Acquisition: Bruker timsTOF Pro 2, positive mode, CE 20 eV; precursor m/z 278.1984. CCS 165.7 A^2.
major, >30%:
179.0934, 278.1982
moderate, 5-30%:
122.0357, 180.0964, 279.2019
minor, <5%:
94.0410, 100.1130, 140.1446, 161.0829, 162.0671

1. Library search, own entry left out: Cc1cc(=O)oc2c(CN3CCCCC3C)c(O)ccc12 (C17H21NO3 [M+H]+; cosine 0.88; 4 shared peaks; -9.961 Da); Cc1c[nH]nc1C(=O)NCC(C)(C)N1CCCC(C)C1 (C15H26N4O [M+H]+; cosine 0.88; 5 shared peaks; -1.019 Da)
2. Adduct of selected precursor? [M+H]+
3. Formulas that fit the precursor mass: C12H28N3O2P (-2.9 ppm), C14H23N5O (+3.1 ppm), C14H31NS2 (+4.8 ppm); 7 CHNOPSFCl formulas within 10 ppm
4. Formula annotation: C14H23N5O
5. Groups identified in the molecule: amide; tertiary amine; piperidine
6. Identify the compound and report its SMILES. CC1CCCN(C(C)CNC(=O)c2nccnc2N)C1
7. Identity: 3-amino-N-[2-(3-methylpiperidin-1-yl)propyl]pyrazine-2-carboxamide
